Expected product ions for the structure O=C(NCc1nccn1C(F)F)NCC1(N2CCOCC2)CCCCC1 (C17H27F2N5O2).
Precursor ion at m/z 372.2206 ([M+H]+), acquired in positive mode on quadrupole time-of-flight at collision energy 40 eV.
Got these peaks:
81.0455	3
88.0765	15	C4H10NO+
95.0860	6	C7H11+
112.1125	3	C7H14N+
119.0422	3	C4H5F2N2+
131.0421	100	C5H5F2N2+
148.0687	51	C5H8F2N3+
174.0480	22	C6H6F2N3O+
225.1604	4	C12H21N2O2+
Collision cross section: 182.3
